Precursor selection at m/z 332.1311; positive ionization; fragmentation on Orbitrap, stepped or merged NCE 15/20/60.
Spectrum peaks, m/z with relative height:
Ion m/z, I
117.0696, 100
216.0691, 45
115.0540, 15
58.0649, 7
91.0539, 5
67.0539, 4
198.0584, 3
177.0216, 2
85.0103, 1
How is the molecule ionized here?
[M+H]+
Possible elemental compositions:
C18H21NO3S (-1.2 ppm), C15H19F2NO5 (+2.1 ppm), C10H20ClF2N5O3 (+4.7 ppm); 27 CHNOPSFCl formulas within 5 ppm
Chemical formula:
C18H21NO3S
MS2 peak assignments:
216.0691 C9H14NO3S+, 117.0696 C9H9+, 115.0540 C9H7+
Identify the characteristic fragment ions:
91.0539 = benzyl/tropylium
Give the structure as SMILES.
C=CCN(C(=O)CC1C=CS(=O)(=O)C1)C1CCc2ccccc21
